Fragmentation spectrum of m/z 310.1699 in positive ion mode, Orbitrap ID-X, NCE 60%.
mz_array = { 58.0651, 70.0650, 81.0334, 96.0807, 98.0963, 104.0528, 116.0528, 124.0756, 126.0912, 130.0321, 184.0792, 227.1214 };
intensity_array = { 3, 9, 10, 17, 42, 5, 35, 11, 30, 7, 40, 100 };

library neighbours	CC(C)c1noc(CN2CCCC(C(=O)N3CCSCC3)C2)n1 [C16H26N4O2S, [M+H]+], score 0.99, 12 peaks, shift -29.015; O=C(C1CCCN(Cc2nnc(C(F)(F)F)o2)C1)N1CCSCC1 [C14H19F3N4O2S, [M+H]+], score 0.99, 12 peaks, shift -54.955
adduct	[M+H]+
candidate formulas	C15H29Cl2NO (0.0 ppm), C14H29ClNO2P (+0.6 ppm), C14H23N5OS (+0.9 ppm), C11H24FN5O2S (-2.8 ppm), C19H20FN3 (-4.9 ppm); 12 CHNOPSFCl formulas within 5 ppm
formula	C14H23N5OS
fragments	227.1214 C11H19N2OS+, 184.0792 C9H14NOS+, 126.0912 C7H12NO+, 116.0528 C5H10NS+, 98.0963 C6H12N+
smiles	Cn1ncnc1CN1CCCC(C(=O)N2CCSCC2)C1
